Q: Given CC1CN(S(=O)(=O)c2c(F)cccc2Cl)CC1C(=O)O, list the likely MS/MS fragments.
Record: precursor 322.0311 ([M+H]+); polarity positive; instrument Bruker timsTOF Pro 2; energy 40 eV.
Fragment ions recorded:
strong (>30%): 128.9904 [C6H3ClF+] 144.9855 156.9969 192.9526 [C6H3ClFO2S+]
medium (5-30%): 82.0654 [C5H8N+] 108.9843 [C6H2Cl+] 116.9904 176.9574 [C6H3ClFOS+]
